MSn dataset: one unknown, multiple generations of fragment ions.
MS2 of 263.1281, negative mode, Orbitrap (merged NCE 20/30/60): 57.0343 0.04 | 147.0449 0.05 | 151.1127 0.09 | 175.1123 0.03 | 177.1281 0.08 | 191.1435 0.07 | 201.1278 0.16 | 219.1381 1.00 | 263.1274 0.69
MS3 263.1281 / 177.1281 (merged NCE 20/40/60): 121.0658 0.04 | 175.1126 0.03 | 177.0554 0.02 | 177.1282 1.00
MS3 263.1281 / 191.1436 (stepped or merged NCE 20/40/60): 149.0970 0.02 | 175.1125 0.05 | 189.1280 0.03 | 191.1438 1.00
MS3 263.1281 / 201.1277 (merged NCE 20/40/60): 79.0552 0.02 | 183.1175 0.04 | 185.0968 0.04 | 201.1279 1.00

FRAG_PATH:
C15H19O4-, minus C3H2O3 gives C12H17O-
C15H19O4-, minus C2O3 gives C13H19O-
C15H19O4-, minus CH2O3 gives C14H17O-
1. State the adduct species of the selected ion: [M-H]-
2. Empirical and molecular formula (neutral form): C15H20O4
3. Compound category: Terpene lactones
4. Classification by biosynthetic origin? Terpenoids / Sesquiterpenoids / Germacrane sesquiterpenoids
5. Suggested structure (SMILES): O1C2CC3=C(C)C(=O)OC3CC3(C)OC3CCC12C
